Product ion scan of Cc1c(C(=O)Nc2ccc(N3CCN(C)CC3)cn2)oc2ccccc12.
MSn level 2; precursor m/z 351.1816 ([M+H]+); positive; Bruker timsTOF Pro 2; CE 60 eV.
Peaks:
#Product m/z|RelativeIntensity
77.0386|0.22
91.0548|0.22
92.0502|0.07
97.0766|0.09
103.0546|0.53
107.0607|0.06
115.0550|0.07
119.0497|0.10
119.0610|0.17
121.0763|0.08
131.0496|0.10
133.0638|0.08
133.0762|0.09
135.0921|0.11
148.0874|0.15
159.0447|1.00
CCS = 191.2
